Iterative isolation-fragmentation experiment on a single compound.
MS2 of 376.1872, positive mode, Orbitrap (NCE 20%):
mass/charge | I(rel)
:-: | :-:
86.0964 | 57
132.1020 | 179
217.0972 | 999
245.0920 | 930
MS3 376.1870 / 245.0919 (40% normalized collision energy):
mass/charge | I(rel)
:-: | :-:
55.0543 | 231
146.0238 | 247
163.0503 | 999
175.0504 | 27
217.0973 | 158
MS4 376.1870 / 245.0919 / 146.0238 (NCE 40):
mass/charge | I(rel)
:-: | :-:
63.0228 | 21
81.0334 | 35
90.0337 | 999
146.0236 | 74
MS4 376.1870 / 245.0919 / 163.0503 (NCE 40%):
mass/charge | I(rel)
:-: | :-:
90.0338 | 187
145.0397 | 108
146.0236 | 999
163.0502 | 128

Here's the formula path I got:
C19H26N3O5+, minus C6H13NO2 gives C13H13N2O3+, minus C5H9NO gives C8H4NO2+
C19H26N3O5+, minus C6H13NO2 gives C13H13N2O3+, minus C5H6O gives C8H7N2O2+
adduct: [M+H]+
formula: C19H25N3O5
class: Organic acids and derivatives > Carboxylic acids and derivatives
smiles: CCC(C)C(NC(=O)C(C(C)C)n1c(=O)[nH]c2ccccc2c1=O)C(=O)O
name: EiM07-17671
